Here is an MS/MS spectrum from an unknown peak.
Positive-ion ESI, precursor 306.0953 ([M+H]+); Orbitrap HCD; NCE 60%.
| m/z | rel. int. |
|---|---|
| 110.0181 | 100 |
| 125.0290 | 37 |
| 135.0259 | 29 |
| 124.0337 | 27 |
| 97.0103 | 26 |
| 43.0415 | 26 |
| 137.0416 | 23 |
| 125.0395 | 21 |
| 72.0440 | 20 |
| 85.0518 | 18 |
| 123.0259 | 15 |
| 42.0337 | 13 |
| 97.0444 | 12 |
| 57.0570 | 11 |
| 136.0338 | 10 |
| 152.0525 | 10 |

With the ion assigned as [M+H]+, the free molecule has mass 306.0953 - 1.0073 = 305.0880.
Taking C16H16FNO2S from the 22 candidates at 5 ppm (-1.8 ppm error, RDBE 9).
How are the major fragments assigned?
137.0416 C8H9S+, loss of C8H8FNO2
135.0259 C8H7S+, loss of C8H10FNO2
125.0290 C6H7NS+, loss of C10H10FO2
124.0337 C7H8S+, loss of C9H9FNO2
110.0181 C6H6S+, loss of C10H11FNO2
97.0103 C5H5S+, loss of C11H12FNO2
43.0415 C2H5N+, loss of C14H12FO2S
Substructure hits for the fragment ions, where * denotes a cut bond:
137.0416 *CCC(C*)c1ccsc1
135.0259 *CCC(C*)c1ccsc1
97.0103 *C(*)c1ccsc1
In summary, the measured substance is O=C(COc1ccc(F)cc1)N1CCC(c2ccsc2)C1, of composition C16H16FNO2S.
